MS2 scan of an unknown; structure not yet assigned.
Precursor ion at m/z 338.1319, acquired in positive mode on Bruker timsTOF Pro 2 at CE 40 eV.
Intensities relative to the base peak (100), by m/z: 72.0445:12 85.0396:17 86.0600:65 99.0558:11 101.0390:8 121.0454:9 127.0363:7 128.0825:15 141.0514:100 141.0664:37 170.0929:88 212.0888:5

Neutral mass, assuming [M+H]+: 338.1319 - 1.0073 = 337.1246 Da.
Accurate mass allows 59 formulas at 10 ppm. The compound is C16H17F2N3O3 (+2.4 ppm, 9 rings plus double bonds).
Going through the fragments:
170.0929 C7H12N3O2+, loss of C9H6F2O
141.0664 C6H9N2O2+, loss of C10H9F2NO
141.0514 C8H7F2+, loss of C8H11N3O3
86.0600 C4H8NO+, loss of C12H10F2N2O2
85.0396 C3H5N2O+, loss of C13H13F2NO2
These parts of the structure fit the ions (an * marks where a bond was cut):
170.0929 *N1CCOC(c2nnc(C)o2)C1
141.0514 *CCc1cccc(F)c1F
86.0600 *C1CN(*)CCO1
85.0396 *c1nnc(C)o1
Identified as 3-(2,3-difluorophenyl)-1-[2-(5-methyl-1,3,4-oxadiazol-2-yl)morpholin-4-yl]propan-1-one (C16H17F2N3O3); SMILES: Cc1nnc(C2CN(C(=O)CCc3cccc(F)c3F)CCO2)o1
